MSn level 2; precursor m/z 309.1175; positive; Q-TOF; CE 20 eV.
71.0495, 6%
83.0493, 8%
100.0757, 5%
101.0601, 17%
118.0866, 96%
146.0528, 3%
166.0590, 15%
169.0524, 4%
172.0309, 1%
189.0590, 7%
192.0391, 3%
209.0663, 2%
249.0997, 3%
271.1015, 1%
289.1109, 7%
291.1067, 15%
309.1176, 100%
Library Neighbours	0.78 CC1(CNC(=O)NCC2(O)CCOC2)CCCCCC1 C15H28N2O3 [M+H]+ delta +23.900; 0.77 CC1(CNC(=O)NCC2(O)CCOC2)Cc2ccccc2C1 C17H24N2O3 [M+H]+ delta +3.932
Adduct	[M+H]+
Neutral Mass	308.1096
Candidate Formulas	C11H15F3N4O3 (+1.9 ppm), C14H23ClFO2P (-1.9 ppm), C9H20N6O2S2 (+4.2 ppm), C9H15ClF2N8 (+8.4 ppm), C11H21ClN4O2S (+9.2 ppm); 45 CHNOPSFCl formulas within 10 ppm
Formula	C11H15F3N4O3
Fragments	291.1067 C11H14F3N4O2+, 289.1109 C11H15F2N4O3+, 166.0590 C5H7F3N3+, 118.0866 C5H12NO2+, 101.0601 C5H9O2+, 100.0757 C5H10NO+, 83.0493 C5H7O+, 71.0495 C4H7O+
Smiles	Cn1cc(NC(=O)NC2(CO)CCOC2)c(C(F)(F)F)n1
